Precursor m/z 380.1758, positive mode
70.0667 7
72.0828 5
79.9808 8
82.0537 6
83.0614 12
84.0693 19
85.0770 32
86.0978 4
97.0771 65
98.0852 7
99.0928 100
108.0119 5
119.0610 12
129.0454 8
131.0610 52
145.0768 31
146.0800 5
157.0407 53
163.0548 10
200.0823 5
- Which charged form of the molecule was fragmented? [M+H]+
- Formula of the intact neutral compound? C17H25N5O3S
- Elucidated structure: CCN(CC)S(=O)(=O)N1CCN(CC(=O)Nc2ccc(C#N)cc2)CC1
- Which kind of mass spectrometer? Bruker timsTOF Pro 2
- Collision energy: 60 eV
- Collision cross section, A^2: 201.3
